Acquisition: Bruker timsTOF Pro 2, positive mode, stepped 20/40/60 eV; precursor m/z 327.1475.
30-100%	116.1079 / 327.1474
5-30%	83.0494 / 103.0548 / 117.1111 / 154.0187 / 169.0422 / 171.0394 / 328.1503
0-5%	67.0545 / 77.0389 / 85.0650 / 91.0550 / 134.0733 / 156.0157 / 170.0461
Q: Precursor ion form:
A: [M+H]+
Q: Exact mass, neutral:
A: 326.1397
Q: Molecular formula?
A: C16H23ClN2O3
Q: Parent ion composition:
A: C16H24ClN2O3+
Q: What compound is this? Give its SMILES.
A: COc1ccc(Cl)cc1CCNC(=O)N(C)CC1CCOC1
